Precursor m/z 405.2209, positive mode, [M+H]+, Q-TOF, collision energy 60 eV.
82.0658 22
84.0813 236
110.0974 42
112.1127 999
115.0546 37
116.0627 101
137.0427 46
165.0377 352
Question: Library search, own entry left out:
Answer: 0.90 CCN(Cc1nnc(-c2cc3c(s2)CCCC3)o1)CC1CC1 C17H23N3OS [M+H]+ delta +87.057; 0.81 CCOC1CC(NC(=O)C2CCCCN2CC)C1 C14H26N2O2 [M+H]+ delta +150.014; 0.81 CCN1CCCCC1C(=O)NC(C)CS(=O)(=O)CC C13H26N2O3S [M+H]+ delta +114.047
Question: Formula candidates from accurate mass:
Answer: C22H32N2O3S (+0.6 ppm), C20H29FN6S (-5.5 ppm), C17H36ClF2N2O2P (-8.6 ppm), C19H28N6O4 (-8.9 ppm); 85 CHNOPSFCl formulas within 10 ppm
Question: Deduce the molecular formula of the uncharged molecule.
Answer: C22H32N2O3S
Question: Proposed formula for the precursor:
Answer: C22H33N2O3S+
Question: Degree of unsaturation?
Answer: 8
Question: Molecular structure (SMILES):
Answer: CCN1CCC(N(C(=O)CCS(=O)(=O)c2ccc3c(c2)CCC3)C2CC2)CC1
